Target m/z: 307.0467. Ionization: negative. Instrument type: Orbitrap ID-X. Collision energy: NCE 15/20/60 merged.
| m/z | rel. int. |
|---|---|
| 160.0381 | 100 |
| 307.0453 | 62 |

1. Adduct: [M-H]-
2. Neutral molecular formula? C12H12ClF3N2O2
3. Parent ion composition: C12H11ClF3N2O2-
4. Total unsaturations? 6
5. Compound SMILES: CN(CC(=O)Nc1ccccc1C(F)(F)F)C(=O)CCl
